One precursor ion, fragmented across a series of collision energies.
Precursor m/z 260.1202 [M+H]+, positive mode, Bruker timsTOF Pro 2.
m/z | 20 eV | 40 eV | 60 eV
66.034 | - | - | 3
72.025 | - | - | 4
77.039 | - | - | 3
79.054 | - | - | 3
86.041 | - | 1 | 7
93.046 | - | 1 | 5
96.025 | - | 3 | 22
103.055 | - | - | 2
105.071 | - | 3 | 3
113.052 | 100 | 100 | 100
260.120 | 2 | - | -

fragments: 113.052 C5H6FN2+, 96.025 C5H3FN+
formula: C14H14FN3O
smiles: CC(NC(=O)Nc1ccncc1F)c1ccccc1
